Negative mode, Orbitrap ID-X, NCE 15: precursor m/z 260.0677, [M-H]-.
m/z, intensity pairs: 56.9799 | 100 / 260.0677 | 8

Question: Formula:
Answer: C10H13F2N3OS
Question: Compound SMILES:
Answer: O=C(NCC1CCCC(F)(F)C1)c1cnns1
